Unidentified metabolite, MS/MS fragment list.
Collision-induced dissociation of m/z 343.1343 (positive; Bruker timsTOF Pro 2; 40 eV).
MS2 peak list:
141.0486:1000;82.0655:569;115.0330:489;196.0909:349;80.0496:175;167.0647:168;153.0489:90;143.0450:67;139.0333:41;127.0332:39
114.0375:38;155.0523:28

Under [M+H]+, neutral M equals 343.1343 - 1.0073 = 342.1270 Da.
Neutral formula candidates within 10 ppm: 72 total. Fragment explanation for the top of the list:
C11H21F2N4O4P +0.5 ppm, 100%
C13H19FN6O2S -1.2 ppm, 100%
C16H18N6OS +2.2 ppm, 98%
Result: C16H18N6OS (+2.2 ppm, RDBE 11). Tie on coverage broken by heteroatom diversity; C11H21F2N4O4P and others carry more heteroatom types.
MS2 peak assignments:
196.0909 C9H14N3S+, loss of C7H5N3O
167.0647 C8H11N2S+, loss of C8H8N4O
153.0489 C7H9N2S+, loss of C9H10N4O
141.0486 C6H9N2S+, loss of C10H10N4O
115.0330 C4H7N2S+, loss of C12H12N4O
82.0655 C5H8N+, loss of C11H11N5OS
80.0496 C5H6N+, loss of C11H13N5OS
Rough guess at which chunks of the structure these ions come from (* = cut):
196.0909 *CN1CCN(c2nc(C)cs2)CC1
167.0647 *CCN(CC*)c1nc(C)cs1
115.0330 *N(*)c1nc(C)cs1
80.0496 *c1ccccn1
Taken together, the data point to 1-(4-methyl-1,3-thiazol-2-yl)-4-{[3-(pyridin-2-yl)-1,2,4-oxadiazol-5-yl]methyl}piperazine (C16H18N6OS; Cc1csc(N2CCN(Cc3nc(-c4ccccn4)no3)CC2)n1).
